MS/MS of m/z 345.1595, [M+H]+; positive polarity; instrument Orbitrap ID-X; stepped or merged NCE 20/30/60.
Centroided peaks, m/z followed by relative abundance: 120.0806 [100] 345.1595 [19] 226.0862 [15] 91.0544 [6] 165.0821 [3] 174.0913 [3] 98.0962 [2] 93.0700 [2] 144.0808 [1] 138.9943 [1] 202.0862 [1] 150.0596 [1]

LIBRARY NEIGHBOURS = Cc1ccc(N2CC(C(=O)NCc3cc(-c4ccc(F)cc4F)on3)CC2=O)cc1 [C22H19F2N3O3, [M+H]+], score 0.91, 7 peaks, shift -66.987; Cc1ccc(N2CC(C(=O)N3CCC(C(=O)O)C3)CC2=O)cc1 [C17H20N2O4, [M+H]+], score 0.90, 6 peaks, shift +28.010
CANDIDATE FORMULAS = C12H18F2N8O2 (+0.4 ppm), C22H20N2O2 (-0.7 ppm), C15H25F4O2P (-1.8 ppm), C11H25FN4O5S (-2.2 ppm), C9H19F3N8O3 (-2.9 ppm); 31 CHNOPSFCl formulas within 5 ppm
FORMULA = C22H20N2O2
FRAGMENTS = 226.0862 C14H12NO2+; 120.0806 C8H10N+; 91.0544 C7H7+
NAME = 1-(2-methylphenyl)-N-(2-naphthyl)-5-oxo-3-pyrrolidinecarboxamide
SMILES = Cc1ccccc1N1CC(C(=O)Nc2ccc3ccccc3c2)CC1=O
